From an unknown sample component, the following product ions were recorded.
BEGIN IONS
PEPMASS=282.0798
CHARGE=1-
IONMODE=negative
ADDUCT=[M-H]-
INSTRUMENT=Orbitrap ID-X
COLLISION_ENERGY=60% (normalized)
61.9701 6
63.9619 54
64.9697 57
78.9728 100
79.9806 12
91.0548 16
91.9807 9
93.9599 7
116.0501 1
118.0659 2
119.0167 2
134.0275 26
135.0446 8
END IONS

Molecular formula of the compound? C13H17NO4S
Write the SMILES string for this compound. O=C(O)c1cccc(CCNS(=O)(=O)CC2CC2)c1
